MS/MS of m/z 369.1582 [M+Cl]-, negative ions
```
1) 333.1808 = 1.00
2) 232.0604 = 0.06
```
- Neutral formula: C18H26N2O4
- Which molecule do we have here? proglumide
- Structure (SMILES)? CCCN(CCC)C(=O)C(CCC(=O)O)NC(=O)c1ccccc1
- Instrument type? Orbitrap ID-X
- Energy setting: NCE 20%
